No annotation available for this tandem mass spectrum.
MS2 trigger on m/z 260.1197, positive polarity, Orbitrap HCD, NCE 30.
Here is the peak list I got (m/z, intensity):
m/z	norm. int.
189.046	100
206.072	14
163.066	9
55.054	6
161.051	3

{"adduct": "[M+H]+", "formula": "C14H14FN3O", "smiles": "O=C(NCC1CC1)c1cc(-c2ccn[nH]2)ccc1F"}
